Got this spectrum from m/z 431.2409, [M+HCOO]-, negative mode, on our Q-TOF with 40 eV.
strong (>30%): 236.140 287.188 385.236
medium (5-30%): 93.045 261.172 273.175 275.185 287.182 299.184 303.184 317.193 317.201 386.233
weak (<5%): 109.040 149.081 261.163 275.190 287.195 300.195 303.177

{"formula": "C20H30N6O2", "smiles": "CC(C)C1OCCCC1Nc1ccnc(N2CCOC(Cn3cccn3)C2)n1"}
